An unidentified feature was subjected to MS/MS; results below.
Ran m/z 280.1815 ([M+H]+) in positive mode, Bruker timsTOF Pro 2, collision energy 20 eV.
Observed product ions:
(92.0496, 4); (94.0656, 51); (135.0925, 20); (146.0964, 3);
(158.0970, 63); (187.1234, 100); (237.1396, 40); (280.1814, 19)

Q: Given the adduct [M+H]+, what is the neutral mass? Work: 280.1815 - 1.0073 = 279.1742 Da.
9 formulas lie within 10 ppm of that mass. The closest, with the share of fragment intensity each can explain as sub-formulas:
C15H22FN3O -1.7 ppm, 100%
C18H21N3 +2.4 ppm, 100%
C8H19F2N9 +3.9 ppm, 91%
C17H26ClN -4.1 ppm, 35%
C15H25N3S -9.7 ppm, 86%
Tie-break: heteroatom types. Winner C18H21N3 (+2.4 ppm, RDBE 10); runner-up C15H22FN3O needs more element kinds.
Product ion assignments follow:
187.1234 C12H15N2+, loss of C6H7N
158.0970 C11H12N+, loss of C7H10N2
135.0925 C8H11N2+, loss of C10H11N
94.0656 C6H8N+, loss of C12H14N2
92.0496 C6H6N+, loss of C12H16N2
Candidate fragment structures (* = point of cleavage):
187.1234 *N(C)Cc1cc2c(C)c(C)ccc2[nH]1
158.0970 *Cc1cc2c(C)c(C)ccc2[nH]1
135.0925 *CN(C)Cc1cccnc1
94.0656 *Cc1cccnc1
So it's Cc1ccc2[nH]c(CN(C)Cc3cccnc3)cc2c1C, which fits C18H21N3.
